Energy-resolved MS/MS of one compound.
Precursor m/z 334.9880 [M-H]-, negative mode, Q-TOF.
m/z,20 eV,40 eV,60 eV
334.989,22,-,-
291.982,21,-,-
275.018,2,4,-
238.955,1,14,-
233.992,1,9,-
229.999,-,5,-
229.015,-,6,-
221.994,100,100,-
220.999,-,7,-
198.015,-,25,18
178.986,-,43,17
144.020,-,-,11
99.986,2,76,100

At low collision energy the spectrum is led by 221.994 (C8H4ClF3NO-); at high energy, 99.986 (C3H2NOS-) takes over.
1. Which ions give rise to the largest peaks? 221.994 C8H4ClF3NO-; 99.986 C3H2NOS-
2. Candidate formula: C12H8ClF3N2O2S
3. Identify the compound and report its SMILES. O=C(NCc1csc(=O)[nH]1)c1cc(Cl)cc(C(F)(F)F)c1
4. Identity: 3-chloro-N-[(2-oxo-2,3-dihydro-1,3-thiazol-4-yl)methyl]-5-(trifluoromethyl)benzamide
